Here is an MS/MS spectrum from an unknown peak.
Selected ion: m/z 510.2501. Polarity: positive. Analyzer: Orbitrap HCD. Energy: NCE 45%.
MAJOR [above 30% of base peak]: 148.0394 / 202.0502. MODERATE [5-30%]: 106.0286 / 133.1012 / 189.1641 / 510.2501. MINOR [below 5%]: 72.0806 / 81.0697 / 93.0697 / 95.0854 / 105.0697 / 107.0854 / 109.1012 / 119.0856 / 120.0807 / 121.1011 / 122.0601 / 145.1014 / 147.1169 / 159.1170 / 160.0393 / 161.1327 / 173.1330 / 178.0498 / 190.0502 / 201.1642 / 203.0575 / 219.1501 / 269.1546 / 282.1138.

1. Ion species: [M+H]+
2. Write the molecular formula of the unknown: C29H35NO7
3. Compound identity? Pyripyropene O
4. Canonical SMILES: CC(=O)OCC1(C)C(OC(C)=O)CCC2(C)C3Cc4c(cc(-c5cccnc5)oc4=O)OC3(C)CCC12
